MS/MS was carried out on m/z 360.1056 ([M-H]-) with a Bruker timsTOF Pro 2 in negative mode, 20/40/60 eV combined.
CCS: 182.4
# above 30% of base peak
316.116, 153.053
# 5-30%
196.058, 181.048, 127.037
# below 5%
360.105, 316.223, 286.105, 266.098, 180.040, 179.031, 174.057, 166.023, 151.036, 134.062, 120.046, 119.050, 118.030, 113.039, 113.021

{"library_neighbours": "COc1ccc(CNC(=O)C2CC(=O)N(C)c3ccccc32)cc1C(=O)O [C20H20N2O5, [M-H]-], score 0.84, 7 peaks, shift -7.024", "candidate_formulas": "C19H17F2NO4 (+0.9 ppm), C22H16FNO3 (+4.0 ppm), C14H17F6NO3 (+4.5 ppm), C12H20N5O6P (-6.2 ppm); 89 CHNOPSFCl formulas within 10 ppm", "formula": "C19H17F2NO4", "precursor_ion": "C19H16F2NO4-", "fragments": "316.116 C18H16F2NO2-, 153.053 C9H7F2-, 127.037 C7H5F2-", "neutral_losses": "CO2 (carbon dioxide) to 316.116", "groups": "carboxylic acid; amide; methoxy; benzene ring; aryl fluoride", "smiles": "COc1ccc(CNC(=O)C2CC2c2ccc(F)c(F)c2)cc1C(=O)O"}
